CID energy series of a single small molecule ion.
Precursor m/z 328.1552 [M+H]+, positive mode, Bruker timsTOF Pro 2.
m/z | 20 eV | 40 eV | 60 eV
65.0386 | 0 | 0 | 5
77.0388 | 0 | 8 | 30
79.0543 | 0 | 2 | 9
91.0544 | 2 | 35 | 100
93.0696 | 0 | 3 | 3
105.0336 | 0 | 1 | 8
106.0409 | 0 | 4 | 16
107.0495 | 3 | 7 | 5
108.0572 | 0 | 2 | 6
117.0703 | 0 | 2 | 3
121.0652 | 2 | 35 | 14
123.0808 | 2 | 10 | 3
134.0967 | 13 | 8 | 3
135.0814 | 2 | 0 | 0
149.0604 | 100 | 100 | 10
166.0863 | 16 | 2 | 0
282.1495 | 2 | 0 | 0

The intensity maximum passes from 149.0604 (C9H9O2+) at low energy to 91.0544 (C7H7+) at high energy.
Q: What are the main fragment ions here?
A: 166.0863 C9H12NO2+, 149.0604 C9H9O2+, 134.0967 C9H12N+, 123.0808 C8H11O+, 121.0652 C8H9O+, 106.0409 C7H6O+, 91.0544 C7H7+, 77.0388 C6H5+
Q: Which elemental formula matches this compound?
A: C19H21NO4
Q: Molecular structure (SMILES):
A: CCC(NC(=O)c1ccc(C)c(OC)c1)(C(=O)O)c1ccccc1
